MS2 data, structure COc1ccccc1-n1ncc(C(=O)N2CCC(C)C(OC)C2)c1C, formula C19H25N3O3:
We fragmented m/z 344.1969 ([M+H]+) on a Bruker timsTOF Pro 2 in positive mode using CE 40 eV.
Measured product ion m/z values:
strong (>30%): 200.059 [C11H8N2O2+] 215.082 [C12H11N2O2+]
medium (5-30%): 172.064 [C10H8N2O+]
weak (<5%): 148.077 183.056 [C11H7N2O+]
CCS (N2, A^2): 184.6
